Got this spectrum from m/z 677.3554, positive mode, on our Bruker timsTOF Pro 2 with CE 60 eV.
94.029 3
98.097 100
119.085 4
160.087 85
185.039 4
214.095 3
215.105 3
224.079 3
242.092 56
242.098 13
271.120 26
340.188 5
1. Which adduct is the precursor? [2M+H]+
2. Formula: C19H22N4O2
3. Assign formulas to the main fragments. 271.120 C14H15N4O2+; 242.092 C13H12N3O2+; 160.087 C9H10N3+; 98.097 C6H12N+
4. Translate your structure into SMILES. O=C(Nc1cccc(-c2ccn[nH]2)c1)C1CC(=O)N(C2CCCC2)C1
5. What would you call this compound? 1-cyclopentyl-5-oxo-N-[3-(1H-pyrazol-5-yl)phenyl]pyrrolidine-3-carboxamide
